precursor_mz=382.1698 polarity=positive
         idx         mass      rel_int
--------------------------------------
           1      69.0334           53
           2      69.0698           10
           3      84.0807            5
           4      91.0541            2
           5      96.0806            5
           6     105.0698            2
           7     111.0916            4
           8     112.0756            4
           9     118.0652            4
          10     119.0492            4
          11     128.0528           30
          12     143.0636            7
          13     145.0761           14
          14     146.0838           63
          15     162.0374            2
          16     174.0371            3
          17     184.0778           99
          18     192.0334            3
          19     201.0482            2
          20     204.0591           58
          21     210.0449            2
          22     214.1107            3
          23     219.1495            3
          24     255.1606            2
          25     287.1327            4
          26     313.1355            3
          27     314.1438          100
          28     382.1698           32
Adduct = [M+H]+
Neutral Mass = 381.1623
Candidate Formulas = C14H22F3N5O4 (+0.4 ppm), C20H23N5OS (+0.5 ppm), C12H27F3N3O5P (-4.0 ppm), C25H20FN3 (-4.2 ppm); 42 CHNOPSFCl formulas within 5 ppm
Formula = C20H23N5OS
Fragments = 314.1438 C16H20N5S+; 84.0807 C5H10N+; 69.0698 C5H9+; 69.0334 C4H5O+
Groups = amide, benzene ring, piperidine, imidazole
Smiles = Cc1ccc(-c2nc3sc(N4CCCCC4)nn3c2NC(=O)C2CC2)cc1
Name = N-[6-(4-METHYLPHENYL)-2-(PIPERIDIN-1-YL)IMIDAZO[2,1-B][1,3,4]THIADIAZOL-5-YL]CYCLOPROPANECARBOXAMIDE
Instrument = Orbitrap ID-X
Collision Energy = NCE 45
